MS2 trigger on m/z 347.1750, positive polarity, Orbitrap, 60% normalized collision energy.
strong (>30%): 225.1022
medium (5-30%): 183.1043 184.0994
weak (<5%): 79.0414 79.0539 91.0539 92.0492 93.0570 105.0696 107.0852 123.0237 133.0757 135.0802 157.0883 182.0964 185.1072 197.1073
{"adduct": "[M+H]+", "candidate_formulas": "C22H22N2O2 (-1.2 ppm), C16H27ClF4O (-2.7 ppm), C19H23FN2O3 (-4.5 ppm); 25 CHNOPSFCl formulas within 5 ppm", "formula": "C22H22N2O2", "fragments": "225.1022 C14H13N2O+, 197.1073 C13H13N2+, 184.0994 C12H12N2+, 135.0802 C9H11O+", "smiles": "Cc1ccc(OCC(=O)Nc2ccc(Cc3ccncc3)cc2)cc1C"}
